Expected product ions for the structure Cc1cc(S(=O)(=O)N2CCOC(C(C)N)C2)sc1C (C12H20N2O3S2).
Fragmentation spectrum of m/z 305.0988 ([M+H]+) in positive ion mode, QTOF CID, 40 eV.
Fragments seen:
65.039 : 2; 67.055 : 14; 70.066 : 4; 82.066 : 2; 84.081 : 3; 85.066 : 3; 99.027 : 26; 111.027 : 35; 112.076 : 18; 125.042 : 6; 127.022 : 100; 129.018 : 4; 174.989 : 100; 176.985 : 11; 218.031 : 10.
